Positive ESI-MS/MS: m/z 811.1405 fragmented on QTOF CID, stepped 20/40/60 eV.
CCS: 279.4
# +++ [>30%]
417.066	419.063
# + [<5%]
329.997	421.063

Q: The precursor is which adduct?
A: [2M+Na]+
Q: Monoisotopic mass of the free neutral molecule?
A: 394.0754
Q: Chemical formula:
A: C18H19ClN2O4S
